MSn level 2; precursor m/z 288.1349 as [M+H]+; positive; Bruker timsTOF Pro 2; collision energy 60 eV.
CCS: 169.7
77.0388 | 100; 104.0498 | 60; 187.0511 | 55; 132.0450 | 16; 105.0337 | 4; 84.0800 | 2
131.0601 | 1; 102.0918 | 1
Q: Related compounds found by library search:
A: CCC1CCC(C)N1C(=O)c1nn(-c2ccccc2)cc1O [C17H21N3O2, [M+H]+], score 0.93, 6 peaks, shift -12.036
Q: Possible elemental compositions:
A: C15H17N3O3 (+2.2 ppm), C12H24ClF2NS (-3.4 ppm), C14H22ClNO3 (-4.2 ppm), C9H18N7O2P (+5.8 ppm), C10H17F4N3O2 (+6.7 ppm); 28 CHNOPSFCl formulas within 10 ppm
Q: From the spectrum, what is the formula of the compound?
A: C15H17N3O3
Q: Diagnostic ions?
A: 77.0388 = phenyl
Q: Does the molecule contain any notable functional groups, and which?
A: amide, benzene ring, pyrazole
Q: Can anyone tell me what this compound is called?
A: 4-hydroxy-N-[(oxolan-2-yl)methyl]-1-phenyl-1H-pyrazole-3-carboxamide
Q: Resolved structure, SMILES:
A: O=C(NCC1CCCO1)c1nn(-c2ccccc2)cc1O
